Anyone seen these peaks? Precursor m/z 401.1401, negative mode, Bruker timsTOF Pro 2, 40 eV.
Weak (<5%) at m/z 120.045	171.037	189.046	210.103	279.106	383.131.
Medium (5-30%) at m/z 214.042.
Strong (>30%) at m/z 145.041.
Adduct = [M-H]-
Candidate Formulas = C10H24ClFN10O2S (-0.8 ppm), C23H19FN4O2 (-4.5 ppm), C14H24ClN8O2P (+6.3 ppm); 151 CHNOPSFCl formulas within 10 ppm
Formula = C23H19FN4O2
Fragments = 279.106 C16H12FN4-; 214.042 C11H5FN3O-; 120.045 C7H6NO-
Groups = amide, benzene ring, pyridine, aryl fluoride
Smiles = O=C(NC1(c2noc(-c3cnc4c(F)cccc4c3)n2)CCCC1)c1ccccc1
